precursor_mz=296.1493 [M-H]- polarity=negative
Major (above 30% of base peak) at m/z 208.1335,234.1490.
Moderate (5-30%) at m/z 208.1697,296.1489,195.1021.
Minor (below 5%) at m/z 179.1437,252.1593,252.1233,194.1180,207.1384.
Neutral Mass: 297.1576
Formula: C15H23NO5
Smiles: CCCCCCC1=C(C)C(=O)N(C(C(=O)O)C(C)O)C1=O
Instrument: Orbitrap ID-X
Collision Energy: 20% (normalized)
